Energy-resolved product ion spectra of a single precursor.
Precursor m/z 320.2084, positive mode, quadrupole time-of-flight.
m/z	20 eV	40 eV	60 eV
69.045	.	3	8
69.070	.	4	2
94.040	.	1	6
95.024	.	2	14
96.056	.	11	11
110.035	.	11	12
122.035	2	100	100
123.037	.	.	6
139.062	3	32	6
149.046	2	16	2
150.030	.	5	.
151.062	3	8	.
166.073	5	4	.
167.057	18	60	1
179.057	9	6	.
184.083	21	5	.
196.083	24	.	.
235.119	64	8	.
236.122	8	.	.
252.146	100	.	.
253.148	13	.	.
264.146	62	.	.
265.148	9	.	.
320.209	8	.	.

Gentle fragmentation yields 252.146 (C11H18N5O2+) as the main ion, while stronger fragmentation makes 122.035 (C5H4N3O+) the main ion.
1. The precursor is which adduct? [M+H]+
2. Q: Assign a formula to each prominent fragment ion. 264.146 C12H18N5O2+; 252.146 C11H18N5O2+; 235.119 C11H15N4O2+; 196.083 C7H10N5O2+; 184.083 C6H10N5O2+; 167.057 C6H7N4O2+; 149.046 C6H5N4O+; 139.062 C5H7N4O+
3. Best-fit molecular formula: C16H25N5O2
4. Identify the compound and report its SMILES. CC(C)=CCNC(=O)Nc1cnn(CC(=O)NC2CCCC2)c1
